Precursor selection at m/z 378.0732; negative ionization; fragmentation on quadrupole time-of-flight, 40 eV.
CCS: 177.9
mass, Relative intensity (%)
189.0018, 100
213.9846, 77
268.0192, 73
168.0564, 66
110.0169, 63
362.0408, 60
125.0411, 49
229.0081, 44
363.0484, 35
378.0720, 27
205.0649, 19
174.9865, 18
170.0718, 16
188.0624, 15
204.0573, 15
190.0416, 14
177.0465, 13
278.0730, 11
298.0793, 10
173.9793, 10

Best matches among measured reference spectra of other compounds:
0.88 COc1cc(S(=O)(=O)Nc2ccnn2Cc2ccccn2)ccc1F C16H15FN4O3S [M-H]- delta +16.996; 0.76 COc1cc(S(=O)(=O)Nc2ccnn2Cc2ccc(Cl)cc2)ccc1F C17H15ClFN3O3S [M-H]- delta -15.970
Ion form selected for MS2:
[M-H]-
State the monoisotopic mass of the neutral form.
379.0802
Formulas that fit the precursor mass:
C17H15F2N3O3S (+0.7 ppm), C13H18ClF4NO5 (-1.3 ppm), C10H22ClN3O8S (-3.0 ppm), C11H18Cl2F3N5O2 (+4.0 ppm), C9H20ClF2N7OS2 (-6.0 ppm); 146 CHNOPSFCl formulas within 10 ppm
Top-ranked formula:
C17H15F2N3O3S
Which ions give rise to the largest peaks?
363.0484 C16H11F2N3O3S-, 362.0408 C16H10F2N3O3S-, 174.9865 C6H4FO3S-, 168.0564 C10H6N3-, 125.0411 C7H6FO-
Can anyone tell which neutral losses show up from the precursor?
CH3 (a methyl radical) to 363.0484
How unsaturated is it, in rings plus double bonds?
11
Anyone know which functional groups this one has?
methoxy, sulfonamide, benzene ring, pyrazole, aryl fluoride
Assigned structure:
COc1cc(S(=O)(=O)Nc2ccnn2Cc2ccccc2F)ccc1F
